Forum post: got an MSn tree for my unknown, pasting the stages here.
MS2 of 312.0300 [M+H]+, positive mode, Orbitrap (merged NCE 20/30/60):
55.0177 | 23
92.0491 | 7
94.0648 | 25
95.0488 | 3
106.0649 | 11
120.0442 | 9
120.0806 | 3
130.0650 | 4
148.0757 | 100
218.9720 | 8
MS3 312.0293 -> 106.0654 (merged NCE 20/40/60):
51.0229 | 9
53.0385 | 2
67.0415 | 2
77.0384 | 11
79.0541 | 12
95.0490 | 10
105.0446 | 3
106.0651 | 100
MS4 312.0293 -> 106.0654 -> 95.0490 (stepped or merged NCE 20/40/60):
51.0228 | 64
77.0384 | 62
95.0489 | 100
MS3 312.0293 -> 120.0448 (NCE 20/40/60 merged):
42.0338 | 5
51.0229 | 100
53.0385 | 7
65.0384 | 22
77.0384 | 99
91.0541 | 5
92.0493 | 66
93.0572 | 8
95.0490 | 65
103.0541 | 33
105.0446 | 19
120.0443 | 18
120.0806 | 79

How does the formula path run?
C12H14N3OS3+ -(C5H6N2OS3)-> C7H8N+
C12H14N3OS3+ -(C5H8N2S3)-> C7H6NO+
{"formula": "C12H13N3OS3", "smiles": "CSc1nsc(SCCC(=O)Nc2ccccc2)n1", "name": "3-{[3-(methylsulfanyl)-1,2,4-thiadiazol-5-yl]sulfanyl}-N-phenylpropanamide"}
